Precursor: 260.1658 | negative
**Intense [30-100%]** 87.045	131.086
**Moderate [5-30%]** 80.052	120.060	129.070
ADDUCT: [M-H]-
CANDIDATE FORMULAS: C16H23NO2 (+0.8 ppm), C9H23N7S (-1.9 ppm), C13H24FNO3 (-3.6 ppm), C11H24ClN5 (+4.0 ppm); 5 CHNOPSFCl formulas within 10 ppm
FORMULA: C16H23NO2
PRECURSOR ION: C16H22NO2-
FRAGMENTS: 131.086 C10H11-, 129.070 C10H9-, 87.045 C4H7O2-
SMILES: CC(C)(C(=O)O)C(NCC1CCC1)c1ccccc1
INSTRUMENT: Bruker timsTOF Pro 2
COLLISION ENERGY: 40 eV
CCS: 169.8
